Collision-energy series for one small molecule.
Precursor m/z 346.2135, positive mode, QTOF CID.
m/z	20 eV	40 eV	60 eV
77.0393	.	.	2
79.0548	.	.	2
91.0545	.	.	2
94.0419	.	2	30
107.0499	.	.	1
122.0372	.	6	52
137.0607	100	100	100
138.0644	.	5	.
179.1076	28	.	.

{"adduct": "[M+H]+", "fragments": "179.1076 C11H15O2+, 137.0607 C8H9O2+, 94.0419 C4H4N3+", "formula": "C19H27N3O3", "smiles": "COc1cc(CNc2nnc(CC3CCCC3)o2)ccc1OC(C)C"}
